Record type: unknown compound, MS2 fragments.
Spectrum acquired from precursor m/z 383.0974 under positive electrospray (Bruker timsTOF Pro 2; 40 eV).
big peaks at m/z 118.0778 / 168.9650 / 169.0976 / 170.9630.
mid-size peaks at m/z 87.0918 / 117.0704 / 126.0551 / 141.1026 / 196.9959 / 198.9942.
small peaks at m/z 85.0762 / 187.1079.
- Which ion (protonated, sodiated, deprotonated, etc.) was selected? [M+H]+
- Anyone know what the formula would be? C17H23BrN2O3
- Suggested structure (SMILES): CCC(c1ccc(Br)cc1)N1CCN(C(=O)CCC(=O)O)CC1
